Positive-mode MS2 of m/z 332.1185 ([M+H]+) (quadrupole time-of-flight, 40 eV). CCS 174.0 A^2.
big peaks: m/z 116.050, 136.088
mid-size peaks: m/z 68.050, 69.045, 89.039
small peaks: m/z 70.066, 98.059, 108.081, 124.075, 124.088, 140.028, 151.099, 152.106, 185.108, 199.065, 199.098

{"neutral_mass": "331.1103", "precursor_ion": "C15H18N5O2S+", "fragments": "136.088 C7H10N3+, 116.050 C8H6N+, 68.050 C4H6N+", "formula": "C15H17N5O2S", "rdbe": "10", "groups": "nitrile, sulfonamide, benzene ring", "smiles": "Cc1nc2n(n1)CCCC2NS(=O)(=O)Cc1cccc(C#N)c1", "name": "1-(3-cyanophenyl)-N-{2-methyl-5H,6H,7H,8H-[1,2,4]triazolo[1,5-a]pyridin-8-yl}methanesulfonamide"}
